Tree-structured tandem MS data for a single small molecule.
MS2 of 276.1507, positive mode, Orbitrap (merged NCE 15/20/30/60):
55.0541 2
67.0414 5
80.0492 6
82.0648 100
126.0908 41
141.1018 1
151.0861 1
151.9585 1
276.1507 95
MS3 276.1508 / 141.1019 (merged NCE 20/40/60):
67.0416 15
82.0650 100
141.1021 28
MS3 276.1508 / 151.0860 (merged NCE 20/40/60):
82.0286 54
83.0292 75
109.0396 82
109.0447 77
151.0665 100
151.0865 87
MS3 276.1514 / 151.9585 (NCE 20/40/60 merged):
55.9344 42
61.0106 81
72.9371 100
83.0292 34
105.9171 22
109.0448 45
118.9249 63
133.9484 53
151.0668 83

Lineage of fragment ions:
C15H19FN3O+, minus C7H8FN gives C8H11N2O+
So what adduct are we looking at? [M+H]+. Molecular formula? C15H18FN3O. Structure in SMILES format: Cc1ccc(-c2noc(CCC3CCNC3)n2)cc1F.
